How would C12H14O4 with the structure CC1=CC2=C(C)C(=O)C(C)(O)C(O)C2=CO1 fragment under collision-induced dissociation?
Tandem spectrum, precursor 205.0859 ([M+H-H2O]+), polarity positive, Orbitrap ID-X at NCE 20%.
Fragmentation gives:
# Large (above 30% of base peak)
205.086 [C12H13O3+]	177.091 [C11H13O2+]	163.075 [C10H11O2+]
# Small (below 5%)
162.068 [C10H10O2+]
